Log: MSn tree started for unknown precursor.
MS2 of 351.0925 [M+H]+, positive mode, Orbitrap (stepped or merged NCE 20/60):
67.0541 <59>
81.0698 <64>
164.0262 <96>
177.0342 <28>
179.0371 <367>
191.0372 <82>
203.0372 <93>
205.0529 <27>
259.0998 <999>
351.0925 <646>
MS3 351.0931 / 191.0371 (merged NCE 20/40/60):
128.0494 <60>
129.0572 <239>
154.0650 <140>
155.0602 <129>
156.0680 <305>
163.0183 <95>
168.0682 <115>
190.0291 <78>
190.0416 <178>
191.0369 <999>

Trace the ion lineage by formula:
C17H20ClN2O2S+, minus C7H12O2S gives C10H8ClN2+
formula: C17H19ClN2O2S
smiles: O=S1(=O)CCC2(CCCN(c3ccnc4cc(Cl)ccc34)C2)C1
